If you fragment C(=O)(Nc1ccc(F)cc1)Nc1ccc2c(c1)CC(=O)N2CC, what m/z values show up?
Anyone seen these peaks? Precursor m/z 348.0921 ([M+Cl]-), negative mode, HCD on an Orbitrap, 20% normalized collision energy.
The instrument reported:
110.041 = 4 "C6H5FN-"
175.087 = 36 "C10H11N2O-"
201.066 = 54 "C11H9N2O2-"
312.114 = 100 "C17H15FN3O2-"
348.091 = 11
